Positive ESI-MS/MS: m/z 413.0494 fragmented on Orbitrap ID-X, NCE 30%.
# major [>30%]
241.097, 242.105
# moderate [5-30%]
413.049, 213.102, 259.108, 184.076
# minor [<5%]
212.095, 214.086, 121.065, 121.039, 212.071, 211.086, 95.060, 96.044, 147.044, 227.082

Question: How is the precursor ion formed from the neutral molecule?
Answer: [M+H]+
Question: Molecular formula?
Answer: C20H17BrN2O3
Question: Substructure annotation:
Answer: amide, methoxy, benzene ring, pyridine, aryl bromide
Question: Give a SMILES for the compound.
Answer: COc1ccc(C(=O)Nc2cccnc2)cc1COc1ccccc1Br
